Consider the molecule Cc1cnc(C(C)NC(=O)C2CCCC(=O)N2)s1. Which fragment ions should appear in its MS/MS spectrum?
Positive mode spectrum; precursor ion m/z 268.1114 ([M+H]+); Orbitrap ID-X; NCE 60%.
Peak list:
126.0368 100 C6H8NS+
73.0103 79
44.9792 13
98.0597 13 C5H8NO+
55.0176 12 C3H3O+
70.0648 4 C4H8N+
